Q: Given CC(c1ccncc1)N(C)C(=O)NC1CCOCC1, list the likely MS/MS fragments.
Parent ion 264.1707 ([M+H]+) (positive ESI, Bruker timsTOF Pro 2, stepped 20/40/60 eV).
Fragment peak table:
264.171 (I=100) (C14H22N3O2+)
137.108 (I=4) (C8H13N2+)
135.092 (I=61) (C8H11N2+)
122.084 (I=3) (C7H10N2+)
121.077 (I=5) (C7H9N2+)
106.066 (I=38) (C7H8N+)
94.066 (I=9) (C6H8N+)
80.050 (I=28) (C5H6N+)
Ion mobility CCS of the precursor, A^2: 168.5
